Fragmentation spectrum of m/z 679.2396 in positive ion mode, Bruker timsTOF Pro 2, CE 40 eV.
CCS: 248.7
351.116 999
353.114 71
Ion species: [2M+Na]+
Top-ranked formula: C15H21FN2O3S
